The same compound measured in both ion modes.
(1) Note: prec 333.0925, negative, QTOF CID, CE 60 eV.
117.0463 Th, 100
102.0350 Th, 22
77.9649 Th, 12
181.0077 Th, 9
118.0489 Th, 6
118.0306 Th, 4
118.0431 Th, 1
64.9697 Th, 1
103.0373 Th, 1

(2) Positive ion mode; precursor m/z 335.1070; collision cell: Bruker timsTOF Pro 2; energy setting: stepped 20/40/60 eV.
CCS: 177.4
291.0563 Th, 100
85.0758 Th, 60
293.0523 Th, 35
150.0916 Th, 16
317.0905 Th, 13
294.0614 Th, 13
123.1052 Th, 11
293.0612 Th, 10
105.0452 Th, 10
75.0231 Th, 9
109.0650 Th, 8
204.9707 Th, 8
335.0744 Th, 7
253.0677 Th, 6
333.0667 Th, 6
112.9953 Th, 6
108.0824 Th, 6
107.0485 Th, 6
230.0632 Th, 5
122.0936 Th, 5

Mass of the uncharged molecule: 334.0998 from 333.0925 as [M-H]-, 334.0997 from 335.1070 as [M+H]+.
{"formula": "C16H18N2O4S", "fragments": "from the [M-H]- precursor, 181.0077 C7H5N2O2S-, 102.0350 C7H4N-, 77.9649 NO2S-", "smiles": "N#Cc1ccccc1S(=O)(=O)N1CCC(C2(C(=O)O)CC2)CC1"}
